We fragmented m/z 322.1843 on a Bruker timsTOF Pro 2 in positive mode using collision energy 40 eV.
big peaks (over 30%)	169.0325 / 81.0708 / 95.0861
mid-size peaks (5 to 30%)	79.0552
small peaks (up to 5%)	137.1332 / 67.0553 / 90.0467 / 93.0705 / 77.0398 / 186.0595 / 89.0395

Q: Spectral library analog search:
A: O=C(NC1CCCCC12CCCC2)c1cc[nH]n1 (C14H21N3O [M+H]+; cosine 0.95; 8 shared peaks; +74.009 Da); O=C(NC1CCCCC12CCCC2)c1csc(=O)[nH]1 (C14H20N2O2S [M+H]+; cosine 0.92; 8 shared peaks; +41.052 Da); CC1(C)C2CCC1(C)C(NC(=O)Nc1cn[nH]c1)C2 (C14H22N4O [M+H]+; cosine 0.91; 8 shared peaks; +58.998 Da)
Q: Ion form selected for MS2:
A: [M+H]+
Q: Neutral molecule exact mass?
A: 321.1763
Q: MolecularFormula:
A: C18H27NO2S
Q: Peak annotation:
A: 169.0325 C8H9O2S+; 137.1332 C10H17+; 95.0861 C7H11+; 81.0708 C6H9+; 79.0552 C6H7+; 67.0553 C5H7+
Q: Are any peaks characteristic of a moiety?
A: 77.0398 = phenyl
Q: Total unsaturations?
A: 6
Q: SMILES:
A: CS(=O)(=O)c1cccc(CNC2CCCC23CCCCC3)c1
